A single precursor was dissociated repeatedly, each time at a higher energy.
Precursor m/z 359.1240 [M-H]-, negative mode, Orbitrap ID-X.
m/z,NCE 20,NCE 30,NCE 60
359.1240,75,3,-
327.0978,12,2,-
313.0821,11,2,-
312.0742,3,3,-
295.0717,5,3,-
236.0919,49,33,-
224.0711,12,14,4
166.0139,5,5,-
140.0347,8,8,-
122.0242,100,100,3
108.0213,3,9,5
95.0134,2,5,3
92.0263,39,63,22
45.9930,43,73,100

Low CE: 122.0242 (C6H4NO2-) most intense. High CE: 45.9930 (NO2-) most intense.
formula	C18H20N2O6
class	Hydropyridines
smiles	CCOC(=O)C1=C(C)NC(C)=C(C(=O)OC)C1c1cccc([N+](=O)[O-])c1
name	nitrendipine
